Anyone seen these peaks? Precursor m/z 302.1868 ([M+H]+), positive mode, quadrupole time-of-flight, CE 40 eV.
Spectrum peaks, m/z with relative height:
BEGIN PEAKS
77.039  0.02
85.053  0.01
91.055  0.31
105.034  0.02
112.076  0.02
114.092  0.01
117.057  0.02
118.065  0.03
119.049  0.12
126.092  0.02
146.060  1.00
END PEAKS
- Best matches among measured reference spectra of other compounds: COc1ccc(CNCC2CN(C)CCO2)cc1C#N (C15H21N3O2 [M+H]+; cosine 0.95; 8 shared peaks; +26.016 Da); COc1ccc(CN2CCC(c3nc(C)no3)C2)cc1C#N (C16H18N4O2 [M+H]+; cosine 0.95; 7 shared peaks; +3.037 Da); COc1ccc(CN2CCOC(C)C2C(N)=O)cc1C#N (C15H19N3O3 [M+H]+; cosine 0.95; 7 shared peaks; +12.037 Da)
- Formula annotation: C17H23N3O2
- What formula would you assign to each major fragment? 146.060 C9H8NO+, 119.049 C8H7O+, 91.055 C7H7+
- Any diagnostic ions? 91.055 = benzyl/tropylium
- Functional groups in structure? methoxy; secondary amine; tertiary amine; nitrile; benzene ring; morpholine
- Which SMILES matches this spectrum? COc1ccc(CNCC2CN(C3CC3)CCO2)cc1C#N
- Compound: 5-({[(4-cyclopropylmorpholin-2-yl)methyl]amino}methyl)-2-methoxybenzonitrile
